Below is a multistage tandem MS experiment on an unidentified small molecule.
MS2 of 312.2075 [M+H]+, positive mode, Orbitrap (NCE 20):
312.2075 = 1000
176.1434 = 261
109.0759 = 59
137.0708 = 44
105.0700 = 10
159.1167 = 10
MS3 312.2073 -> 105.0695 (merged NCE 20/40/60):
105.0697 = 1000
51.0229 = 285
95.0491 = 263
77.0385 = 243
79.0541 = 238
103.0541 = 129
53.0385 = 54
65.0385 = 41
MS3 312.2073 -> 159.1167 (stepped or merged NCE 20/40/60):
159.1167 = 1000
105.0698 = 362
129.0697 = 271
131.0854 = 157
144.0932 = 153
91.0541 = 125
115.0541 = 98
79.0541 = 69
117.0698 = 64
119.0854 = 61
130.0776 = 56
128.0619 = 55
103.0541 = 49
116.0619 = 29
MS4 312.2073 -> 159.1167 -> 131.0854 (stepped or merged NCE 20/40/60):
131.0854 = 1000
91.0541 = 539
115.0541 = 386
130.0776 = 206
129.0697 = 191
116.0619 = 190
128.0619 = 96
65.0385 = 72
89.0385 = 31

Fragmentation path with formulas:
C19H26N3O+ -(C11H17N3O)-> C8H9+
C19H26N3O+ -(C7H11N3O)-> C12H15+ -(C2H4)-> C10H11+
FORMULA	C19H25N3O
SMILES	Cc1ccccc1CC1CCCN1C(=O)Cc1c(C)n[nH]c1C
